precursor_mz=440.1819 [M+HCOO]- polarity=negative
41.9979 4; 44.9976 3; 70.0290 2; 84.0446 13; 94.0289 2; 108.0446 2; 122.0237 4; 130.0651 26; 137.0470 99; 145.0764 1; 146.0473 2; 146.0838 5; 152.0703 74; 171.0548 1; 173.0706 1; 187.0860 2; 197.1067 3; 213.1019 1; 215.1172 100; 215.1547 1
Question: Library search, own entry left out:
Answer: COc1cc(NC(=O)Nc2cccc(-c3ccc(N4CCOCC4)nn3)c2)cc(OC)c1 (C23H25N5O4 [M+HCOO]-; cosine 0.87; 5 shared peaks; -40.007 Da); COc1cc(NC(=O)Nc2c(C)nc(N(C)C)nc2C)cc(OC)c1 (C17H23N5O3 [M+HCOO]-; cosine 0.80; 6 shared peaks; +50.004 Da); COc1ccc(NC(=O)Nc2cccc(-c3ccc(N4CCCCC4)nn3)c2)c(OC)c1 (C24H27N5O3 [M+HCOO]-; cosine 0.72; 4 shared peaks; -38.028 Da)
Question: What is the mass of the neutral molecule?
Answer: 395.1845
Question: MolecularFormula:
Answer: C22H25N3O4
Question: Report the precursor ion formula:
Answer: C23H26N3O6-
Question: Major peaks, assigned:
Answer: 215.1172 C13H15N2O-; 152.0703 C8H10NO2-; 146.0838 C9H10N2-; 130.0651 C9H8N-; 84.0446 C4H6NO-
Question: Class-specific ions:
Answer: 41.9979 = cyanate
Question: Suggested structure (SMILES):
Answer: COc1cc(NC(=O)Nc2ccc3c(c2)CCCN3C(=O)C2CC2)cc(OC)c1
Question: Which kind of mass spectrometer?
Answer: Orbitrap ID-X
Question: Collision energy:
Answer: 60% (normalized)
